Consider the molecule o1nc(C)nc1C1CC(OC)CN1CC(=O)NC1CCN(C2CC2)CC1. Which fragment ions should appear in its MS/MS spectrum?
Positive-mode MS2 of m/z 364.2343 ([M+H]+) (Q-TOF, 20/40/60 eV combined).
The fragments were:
[
Mz 364.2354 Int 999
Mz 280.2028 Int 621
Mz 122.0970 Int 460
Mz 248.1767 Int 431
Mz 124.1128 Int 275
Mz 140.0713 Int 197
Mz 167.1188 Int 170
Mz 80.0502 Int 69
Mz 108.0450 Int 53
Mz 196.1088 Int 49
Mz 191.1186 Int 39
Mz 96.0814 Int 30
Mz 177.1032 Int 26
]
